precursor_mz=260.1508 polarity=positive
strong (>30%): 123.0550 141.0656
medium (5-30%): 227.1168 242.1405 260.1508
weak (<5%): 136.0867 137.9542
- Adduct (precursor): [M+H]+
- Deduce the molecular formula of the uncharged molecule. C13H17N5O
- Which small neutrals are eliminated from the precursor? H2O (water) to 242.1405
- What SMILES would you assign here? Cc1cc(C(=O)Nc2cccnc2N(C)C)nn1C
- Which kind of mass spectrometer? Orbitrap ID-X
- CE: NCE 30%
